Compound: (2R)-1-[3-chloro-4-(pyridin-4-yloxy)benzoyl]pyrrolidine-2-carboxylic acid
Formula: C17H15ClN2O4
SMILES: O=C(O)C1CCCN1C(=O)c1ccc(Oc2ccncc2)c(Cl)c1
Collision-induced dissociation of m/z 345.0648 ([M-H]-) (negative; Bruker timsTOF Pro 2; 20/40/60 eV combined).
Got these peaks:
-----
mz:94.029 ab:190
mz:169.053 ab:119
mz:204.022 ab:129
mz:237.066 ab:108
mz:237.103 ab:28
mz:265.099 ab:1000
mz:301.074 ab:131
mz:345.065 ab:242
-----
Collision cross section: 186.8
